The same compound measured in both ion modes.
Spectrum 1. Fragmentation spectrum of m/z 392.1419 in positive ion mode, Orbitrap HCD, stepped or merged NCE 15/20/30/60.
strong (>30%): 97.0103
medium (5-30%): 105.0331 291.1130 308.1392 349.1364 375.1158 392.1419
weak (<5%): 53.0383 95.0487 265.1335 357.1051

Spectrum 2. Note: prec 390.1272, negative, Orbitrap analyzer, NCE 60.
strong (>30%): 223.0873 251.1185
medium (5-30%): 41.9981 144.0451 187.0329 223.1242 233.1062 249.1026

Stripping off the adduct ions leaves 391.1346 from 392.1419 as [M+H]+, 391.1345 from 390.1272 as [M-H]-.
1. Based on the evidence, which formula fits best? C22H21N3O2S
2. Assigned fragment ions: from the [M+H]+ precursor, 375.1158 C22H19N2O2S+, 308.1392 C18H18N3O2+, 291.1130 C18H15N2O2+, 105.0331 C7H5O+, 97.0103 C5H5S+
3. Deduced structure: c1cccc(C(=O)N2CCCc3ccc(NC(=O)NCc4cccs4)cc32)c1
